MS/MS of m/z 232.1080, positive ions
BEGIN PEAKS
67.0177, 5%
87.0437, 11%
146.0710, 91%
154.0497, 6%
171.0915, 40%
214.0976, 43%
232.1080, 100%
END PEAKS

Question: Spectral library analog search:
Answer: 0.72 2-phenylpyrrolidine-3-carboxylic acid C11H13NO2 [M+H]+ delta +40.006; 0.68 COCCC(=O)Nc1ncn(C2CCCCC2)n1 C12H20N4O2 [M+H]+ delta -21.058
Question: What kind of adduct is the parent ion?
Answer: [M+NH4]+
Question: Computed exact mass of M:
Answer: 214.0742
Question: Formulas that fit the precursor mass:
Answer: C12H10N2O2 (-0.2 ppm), C9H14ClF3 (+2.6 ppm), C7H11ClN6 (+3.7 ppm), C7H13F3N2S (-4.6 ppm), C6H16Cl2N4 (-4.8 ppm)
Question: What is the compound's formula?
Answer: C12H10N2O2
Question: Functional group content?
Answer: carboxylic acid, aniline nitrogen, benzene ring, pyridine
Question: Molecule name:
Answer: 4-[(pyridin-3-yl)amino]benzoic acid
Question: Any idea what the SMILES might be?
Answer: O=C(O)c1ccc(Nc2cccnc2)cc1
Question: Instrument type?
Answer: Orbitrap ID-X
Question: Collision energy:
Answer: NCE 30
